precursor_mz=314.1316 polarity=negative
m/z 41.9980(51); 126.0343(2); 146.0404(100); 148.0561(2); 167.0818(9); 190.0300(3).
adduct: [M-H]-
candidate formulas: C12H21F4N3S (-1.1 ppm), C11H24Cl2FN5 (-1.3 ppm), C17H18FN3O2 (+1.8 ppm), C9H25N5O3S2 (-3.2 ppm), C14H22ClF4N (+3.8 ppm); 17 CHNOPSFCl formulas within 5 ppm
formula: C17H18FN3O2
smiles: NC(=O)C1(NC(=O)c2cnc3ccc(F)cc3c2)CCCCC1
instrument: Orbitrap ID-X
collision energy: 60% (normalized)
